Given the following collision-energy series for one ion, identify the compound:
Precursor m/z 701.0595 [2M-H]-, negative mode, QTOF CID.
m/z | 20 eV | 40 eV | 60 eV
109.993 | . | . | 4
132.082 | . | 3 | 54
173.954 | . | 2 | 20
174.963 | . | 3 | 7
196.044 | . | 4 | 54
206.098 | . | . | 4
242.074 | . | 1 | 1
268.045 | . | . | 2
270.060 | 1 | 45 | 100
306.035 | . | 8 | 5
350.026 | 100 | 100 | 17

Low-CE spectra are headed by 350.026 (C16H13ClNO4S-); high-CE spectra are headed by 270.060 (C15H12NO2S-).
Question: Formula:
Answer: C16H14ClNO4S
Question: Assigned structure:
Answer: O=C(O)c1ccc(Cl)c(S(=O)(=O)Nc2ccc3c(c2)CCC3)c1
Question: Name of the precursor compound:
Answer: 4-chloro-3-[(2,3-dihydro-1H-inden-5-yl)sulfamoyl]benzoic acid
